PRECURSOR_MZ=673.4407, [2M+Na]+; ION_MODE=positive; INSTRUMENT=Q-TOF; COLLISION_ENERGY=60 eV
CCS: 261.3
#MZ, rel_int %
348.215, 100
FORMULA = C18H31NO4
PRECURSOR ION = C36H62N2NaO8+
